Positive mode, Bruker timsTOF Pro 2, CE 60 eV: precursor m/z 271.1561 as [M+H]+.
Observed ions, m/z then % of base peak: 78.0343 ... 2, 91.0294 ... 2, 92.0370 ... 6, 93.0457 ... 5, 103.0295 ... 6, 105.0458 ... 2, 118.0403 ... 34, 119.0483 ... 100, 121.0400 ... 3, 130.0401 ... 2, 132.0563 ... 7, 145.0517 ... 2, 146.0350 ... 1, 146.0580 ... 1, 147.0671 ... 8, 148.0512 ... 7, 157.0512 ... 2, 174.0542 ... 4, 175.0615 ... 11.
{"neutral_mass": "270.1481", "formula": "C15H18N4O", "smiles": "O=C(c1cnc2[nH]cnc2c1)N1CCC1C1CCCC1"}
